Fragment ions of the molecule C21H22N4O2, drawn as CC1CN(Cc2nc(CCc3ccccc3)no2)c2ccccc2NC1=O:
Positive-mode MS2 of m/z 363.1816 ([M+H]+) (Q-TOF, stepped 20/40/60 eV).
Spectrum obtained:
92.050	12 [C6H6N+]
106.066	2 [C7H8N+]
118.053	3 [C7H6N2+]
119.060	6 [C7H7N2+]
132.069	5 [C8H8N2+]
133.077	100 [C8H9N2+]
147.092	4 [C9H11N2+]
171.092	3 [C11H11N2+]
189.103	73 [C11H13N2O+]
363.180	2 [C21H23N4O2+]
CCS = 177.8
